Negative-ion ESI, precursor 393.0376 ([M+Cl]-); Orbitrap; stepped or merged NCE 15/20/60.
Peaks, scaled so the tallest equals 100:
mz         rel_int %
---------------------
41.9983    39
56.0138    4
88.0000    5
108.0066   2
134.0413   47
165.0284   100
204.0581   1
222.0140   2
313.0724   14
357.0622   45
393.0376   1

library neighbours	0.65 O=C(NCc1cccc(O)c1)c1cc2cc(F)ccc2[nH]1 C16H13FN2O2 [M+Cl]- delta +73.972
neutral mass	358.0689
formula	C14H10F4N4O3
diagnostic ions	41.9983 = cyanate
smiles	O=c1onc(Cc2ccc(F)cc2)n1Cc1nc(CC(F)(F)F)no1
